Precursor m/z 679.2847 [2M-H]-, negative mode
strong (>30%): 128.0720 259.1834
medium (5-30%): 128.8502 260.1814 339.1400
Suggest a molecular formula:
C16H24N2O4S
Major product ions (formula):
128.0720 C6H10NO2-
Which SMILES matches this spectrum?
CCCC(NS(=O)(=O)N1CCC(C(=O)O)CC1)c1ccccc1
Name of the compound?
1-[(1-phenylbutyl)sulfamoyl]piperidine-4-carboxylic acid
Which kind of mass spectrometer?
Bruker timsTOF Pro 2
Collision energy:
60 eV
CCS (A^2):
256.8
